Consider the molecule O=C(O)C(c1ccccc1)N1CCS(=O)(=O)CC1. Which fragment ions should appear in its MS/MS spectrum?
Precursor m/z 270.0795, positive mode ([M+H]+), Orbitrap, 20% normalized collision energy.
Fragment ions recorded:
mz = { 135.0441, 270.0796, 224.0742, 107.0492, 136.0427 };
relInt = { 1.00, 0.13, 0.13, 0.07, 0.06 };
